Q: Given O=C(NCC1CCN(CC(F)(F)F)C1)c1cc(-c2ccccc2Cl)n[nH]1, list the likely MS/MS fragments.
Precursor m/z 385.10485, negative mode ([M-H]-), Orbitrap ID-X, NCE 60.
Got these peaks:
[40.01876, 0.10] [C2H2N-]
[65.01390, 1.00] [C3HN2-]
[135.99522, 0.06]
[141.04512, 0.17] [C9H5N2-]
[177.02168, 0.18]
